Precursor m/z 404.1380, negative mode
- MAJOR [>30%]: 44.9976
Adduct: [M+HCOO]-
Neutral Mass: 359.1401
Formula: C19H22ClN3O2
Precursor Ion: C20H23ClN3O4-
Smiles: O=C(CC1CCCC1)NCCn1nc(-c2ccc(Cl)cc2)ccc1=O
Instrument: Orbitrap ID-X
Collision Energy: NCE 20
